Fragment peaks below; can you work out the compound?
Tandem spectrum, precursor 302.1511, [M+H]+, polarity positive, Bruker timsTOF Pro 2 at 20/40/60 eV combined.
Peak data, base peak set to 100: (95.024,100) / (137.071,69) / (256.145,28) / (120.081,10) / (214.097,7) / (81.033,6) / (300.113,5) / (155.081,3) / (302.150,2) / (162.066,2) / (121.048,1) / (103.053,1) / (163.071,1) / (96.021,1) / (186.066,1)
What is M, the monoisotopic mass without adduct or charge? 301.1426
State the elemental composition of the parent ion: C16H20N3O3+
Interpreted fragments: 256.145 C15H18N3O+, 137.071 C7H9N2O+, 95.024 C4H3N2O+
Which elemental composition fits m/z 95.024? C4H3N2O+
Neutral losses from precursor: CH2O2 (formic acid (or H2O + CO)) to 256.145
Elemental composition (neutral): C16H19N3O3
RDBE: 9
Structural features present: carboxylic acid, amide, benzene ring, pyrazole
Give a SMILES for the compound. CC(C(=O)O)c1cccc(NC(=O)c2ccn(C(C)C)n2)c1
